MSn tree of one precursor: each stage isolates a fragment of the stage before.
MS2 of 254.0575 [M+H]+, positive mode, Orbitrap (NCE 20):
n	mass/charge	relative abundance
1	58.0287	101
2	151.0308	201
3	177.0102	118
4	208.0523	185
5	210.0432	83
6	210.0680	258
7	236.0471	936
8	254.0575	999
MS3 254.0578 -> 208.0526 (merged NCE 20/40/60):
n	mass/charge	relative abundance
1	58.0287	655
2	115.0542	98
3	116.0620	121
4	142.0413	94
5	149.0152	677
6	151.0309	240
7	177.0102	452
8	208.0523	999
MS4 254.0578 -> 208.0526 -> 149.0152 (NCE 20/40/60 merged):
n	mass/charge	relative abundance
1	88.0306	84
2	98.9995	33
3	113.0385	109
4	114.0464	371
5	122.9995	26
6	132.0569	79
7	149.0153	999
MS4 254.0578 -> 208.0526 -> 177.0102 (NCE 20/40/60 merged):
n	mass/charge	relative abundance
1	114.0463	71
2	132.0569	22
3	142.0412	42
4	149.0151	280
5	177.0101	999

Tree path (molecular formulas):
C12H13ClNO3+ -(CH2O2)-> C11H11ClNO+ -(C2H5NO)-> C9H6Cl+
C12H13ClNO3+ -(CH2O2)-> C11H11ClNO+ -(CH5N)-> C10H6ClO+
Candidate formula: C12H12ClNO3. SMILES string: CN1C(=O)CC(C(=O)O)C1c1cccc(Cl)c1.
